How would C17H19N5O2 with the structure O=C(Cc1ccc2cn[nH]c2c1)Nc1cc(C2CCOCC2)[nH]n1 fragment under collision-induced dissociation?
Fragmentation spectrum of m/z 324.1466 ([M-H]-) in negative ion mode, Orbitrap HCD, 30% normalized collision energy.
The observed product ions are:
>30%: 192.077 [C9H10N3O2-] | 5-30%: 131.061 [C8H7N2-], 157.040 [C9H5N2O-], 163.051 [C8H7N2O2-], 324.146 [C17H18N5O2-] | <5%: 166.098 [C8H12N3O-]
